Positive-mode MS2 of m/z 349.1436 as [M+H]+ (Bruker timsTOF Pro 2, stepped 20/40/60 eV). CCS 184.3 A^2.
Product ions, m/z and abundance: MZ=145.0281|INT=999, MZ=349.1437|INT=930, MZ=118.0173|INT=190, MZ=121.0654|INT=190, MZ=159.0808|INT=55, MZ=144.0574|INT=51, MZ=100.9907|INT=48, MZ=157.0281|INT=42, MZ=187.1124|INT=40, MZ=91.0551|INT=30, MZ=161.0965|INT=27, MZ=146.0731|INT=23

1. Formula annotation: C17H21ClN4O2
2. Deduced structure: c1nc(N)c(Cl)c(NCC2(c3ccc(OC)cc3)CCOCC2)n1
